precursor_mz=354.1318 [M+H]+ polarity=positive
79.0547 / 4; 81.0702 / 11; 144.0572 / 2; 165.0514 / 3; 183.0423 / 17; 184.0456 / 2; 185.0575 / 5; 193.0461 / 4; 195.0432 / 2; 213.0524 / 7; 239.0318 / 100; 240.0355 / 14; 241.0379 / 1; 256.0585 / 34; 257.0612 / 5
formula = C18H18F3NO3
rdbe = 9
groups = amide; alcohol; benzene ring; furan; trifluoromethyl
smiles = O=C(NC1CCC(O)CC1)c1ccc(-c2cccc(C(F)(F)F)c2)o1
instrument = Bruker timsTOF Pro 2
collision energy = 40 eV
ccs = 187.2
